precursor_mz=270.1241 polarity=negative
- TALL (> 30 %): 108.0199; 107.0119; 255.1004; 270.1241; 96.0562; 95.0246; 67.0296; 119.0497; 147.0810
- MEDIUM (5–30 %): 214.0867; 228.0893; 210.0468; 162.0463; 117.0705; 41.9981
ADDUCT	[M-H]-
CANDIDATE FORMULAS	C10H17F4N3O (+2.2 ppm), C15H17N3O2 (-2.6 ppm), C8H14FN9O (+3.1 ppm), C8H22FN5S2 (+4.8 ppm); 8 CHNOPSFCl formulas within 5 ppm
FORMULA	C15H17N3O2
FRAGMENTS	255.1004 C14H13N3O2-; 108.0199 C4H2N3O-; 107.0119 C4HN3O-; 96.0562 C4H6N3-; 95.0246 C4H3N2O-
SMILES	c1(NC(=O)c2cccc(C3CCOC3)c2)cnn(C)c1
INSTRUMENT	Orbitrap ID-X
COLLISION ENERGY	NCE 45
